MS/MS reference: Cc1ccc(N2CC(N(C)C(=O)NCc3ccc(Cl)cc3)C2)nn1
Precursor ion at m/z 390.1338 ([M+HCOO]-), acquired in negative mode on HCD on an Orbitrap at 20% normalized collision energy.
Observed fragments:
44.998 , 100
61.988 , 4
197.048 , 20
344.127 , 37 [C17H19ClN5O-]
